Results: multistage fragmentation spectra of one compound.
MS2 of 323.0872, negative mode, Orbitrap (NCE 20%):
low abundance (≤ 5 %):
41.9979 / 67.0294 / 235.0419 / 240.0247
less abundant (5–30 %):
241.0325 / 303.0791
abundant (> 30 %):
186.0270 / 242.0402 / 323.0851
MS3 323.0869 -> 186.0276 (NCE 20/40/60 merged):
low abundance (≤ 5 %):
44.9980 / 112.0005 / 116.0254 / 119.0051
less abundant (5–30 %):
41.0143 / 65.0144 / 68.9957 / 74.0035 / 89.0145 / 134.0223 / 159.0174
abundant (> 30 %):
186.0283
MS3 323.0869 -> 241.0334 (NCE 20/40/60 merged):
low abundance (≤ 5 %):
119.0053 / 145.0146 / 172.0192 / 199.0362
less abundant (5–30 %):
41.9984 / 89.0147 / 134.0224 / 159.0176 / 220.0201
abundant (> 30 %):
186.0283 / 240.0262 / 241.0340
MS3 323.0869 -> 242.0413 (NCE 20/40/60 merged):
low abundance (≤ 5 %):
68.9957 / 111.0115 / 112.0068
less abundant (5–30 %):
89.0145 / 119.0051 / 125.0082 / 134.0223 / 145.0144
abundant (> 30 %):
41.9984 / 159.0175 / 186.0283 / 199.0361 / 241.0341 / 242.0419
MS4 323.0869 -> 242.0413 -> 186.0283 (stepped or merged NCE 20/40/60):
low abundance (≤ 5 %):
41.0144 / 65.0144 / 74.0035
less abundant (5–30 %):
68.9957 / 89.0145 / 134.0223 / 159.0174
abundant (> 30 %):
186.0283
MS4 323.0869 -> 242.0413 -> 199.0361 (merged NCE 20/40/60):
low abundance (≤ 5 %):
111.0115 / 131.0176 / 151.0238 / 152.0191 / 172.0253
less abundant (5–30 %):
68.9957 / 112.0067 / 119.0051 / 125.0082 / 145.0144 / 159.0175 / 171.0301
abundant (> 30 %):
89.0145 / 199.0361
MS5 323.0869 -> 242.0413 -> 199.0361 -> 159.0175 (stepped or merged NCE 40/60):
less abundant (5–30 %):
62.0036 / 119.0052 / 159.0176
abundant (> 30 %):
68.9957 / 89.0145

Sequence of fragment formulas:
C13H10F3N6O- -(C6H7N3O)-> C7H3F3N3-
Adduct: [M-H]-
Formula: C13H11F3N6O
Smiles: O=C(Cn1ccnc1)NCc1nnc2cc(C(F)(F)F)ccn12
